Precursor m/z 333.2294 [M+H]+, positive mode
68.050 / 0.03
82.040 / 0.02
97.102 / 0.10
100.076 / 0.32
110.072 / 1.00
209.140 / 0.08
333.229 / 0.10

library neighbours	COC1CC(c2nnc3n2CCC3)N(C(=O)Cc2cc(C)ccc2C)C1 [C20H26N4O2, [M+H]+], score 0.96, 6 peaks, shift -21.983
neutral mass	332.2212
candidate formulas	C18H28N4O2 (+2.7 ppm), C11H25FN10O (+7.3 ppm), C13H26F2N8 (-8.2 ppm); 14 CHNOPSFCl formulas within 10 ppm
formula	C18H28N4O2
precursor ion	C18H29N4O2+
smiles	COC1CC(c2nnc3n2CCC3)N(C(=O)C2CCCCCC2)C1
instrument	Bruker timsTOF Pro 2
collision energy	40 eV
ccs	185.5
